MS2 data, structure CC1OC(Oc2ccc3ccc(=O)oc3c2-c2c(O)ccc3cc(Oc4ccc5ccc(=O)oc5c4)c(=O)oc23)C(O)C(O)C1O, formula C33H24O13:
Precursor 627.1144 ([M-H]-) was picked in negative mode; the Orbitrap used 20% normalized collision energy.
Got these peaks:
# +++, above 30% of base peak
59.014 [C2H3O2-]; 89.024 [C3H5O3-]; 101.024 [C4H5O3-]; 103.040 [C4H7O3-]; 481.055 [C27H13O9-]
# ++, 5-30%
71.014 [C3H3O2-]; 73.029 [C3H5O2-]; 85.029 [C4H5O2-]; 119.035 [C4H7O4-]; 145.051 [C6H9O4-]; 161.025 [C9H5O3-]; 163.061 [C6H11O5-]; 627.112 [C33H23O13-]
# +, below 5%
127.040 [C6H7O3-]; 325.143; 437.066 [C26H13O7-]
